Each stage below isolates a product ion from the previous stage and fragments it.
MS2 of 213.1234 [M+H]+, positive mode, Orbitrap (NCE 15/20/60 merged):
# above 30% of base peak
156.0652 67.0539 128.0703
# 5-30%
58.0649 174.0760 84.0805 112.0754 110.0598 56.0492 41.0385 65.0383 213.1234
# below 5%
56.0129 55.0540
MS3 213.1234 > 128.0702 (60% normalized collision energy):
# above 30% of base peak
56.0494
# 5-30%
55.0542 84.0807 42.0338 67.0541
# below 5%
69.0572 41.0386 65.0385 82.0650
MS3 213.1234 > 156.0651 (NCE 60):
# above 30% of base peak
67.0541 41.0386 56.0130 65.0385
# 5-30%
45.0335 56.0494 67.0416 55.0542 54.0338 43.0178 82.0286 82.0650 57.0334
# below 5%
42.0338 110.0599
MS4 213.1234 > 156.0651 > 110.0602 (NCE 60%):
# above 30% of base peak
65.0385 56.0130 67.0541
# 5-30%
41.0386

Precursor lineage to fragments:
C10H17N2O3+ -(C4H7NO)-> C6H10NO2+
C10H17N2O3+ -(C3H7N)-> C7H10NO3+ -(CH2O2)-> C6H8NO+
- Elemental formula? C10H16N2O3
- Candidate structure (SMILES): O=C(O)C1CCN(C(=O)NC2CC2)CC1
